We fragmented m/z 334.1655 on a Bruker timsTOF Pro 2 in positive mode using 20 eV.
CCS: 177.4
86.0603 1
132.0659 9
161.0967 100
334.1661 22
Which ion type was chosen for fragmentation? [M+H]+. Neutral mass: 333.1576. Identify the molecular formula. C18H23NO5. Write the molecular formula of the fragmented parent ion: C18H24NO5+. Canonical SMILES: C1COC(C(=O)O)CN1C(=O)CC1CCCc2cc(OC)ccc21.
